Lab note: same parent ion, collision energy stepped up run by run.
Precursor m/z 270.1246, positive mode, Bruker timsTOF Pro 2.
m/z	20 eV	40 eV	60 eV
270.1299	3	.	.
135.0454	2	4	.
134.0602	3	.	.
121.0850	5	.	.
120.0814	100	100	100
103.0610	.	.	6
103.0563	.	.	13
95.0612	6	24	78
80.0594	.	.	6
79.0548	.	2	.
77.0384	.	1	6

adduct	[M+H-NH3]+
fragments	120.0814 C8H10N+; 103.0563 C8H7+; 95.0612 C5H7N2+
formula	C15H18N4O2
smiles	Cn1cc(CC(=O)NC(C)(C(N)=O)c2ccccc2)cn1
